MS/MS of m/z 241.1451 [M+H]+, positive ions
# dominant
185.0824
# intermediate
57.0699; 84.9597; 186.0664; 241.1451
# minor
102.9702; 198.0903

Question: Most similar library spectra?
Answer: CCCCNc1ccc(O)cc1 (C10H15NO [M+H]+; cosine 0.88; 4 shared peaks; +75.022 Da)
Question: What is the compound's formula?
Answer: C14H16N4
Question: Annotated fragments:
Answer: 185.0824 C10H9N4+, 57.0699 C4H9+
Question: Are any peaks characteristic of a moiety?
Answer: 57.0699 = butyl cation
Question: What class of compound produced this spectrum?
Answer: Imidazoquinolines
Question: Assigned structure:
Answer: CC(C)Cn1cnc2c(N)nc3ccccc3c21
Question: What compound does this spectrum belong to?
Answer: Imiquimod
Question: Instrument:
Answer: Orbitrap ID-X
Question: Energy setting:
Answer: 45% (normalized)
